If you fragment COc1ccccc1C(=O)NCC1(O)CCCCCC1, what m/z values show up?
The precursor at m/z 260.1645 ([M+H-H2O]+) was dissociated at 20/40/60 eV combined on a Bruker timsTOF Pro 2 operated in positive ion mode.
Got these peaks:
67.0545: 40 (C5H7+), 77.0388: 195 (C6H5+), 79.0545: 29 (C6H7+), 92.0262: 78 (C6H4O+), 109.1019: 33 (C8H13+), 135.0449: 999 (C8H7O2+), 152.0713: 30 (C8H10NO2+), 260.1648: 279 (C16H22NO2+)
CCS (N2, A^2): 161.7
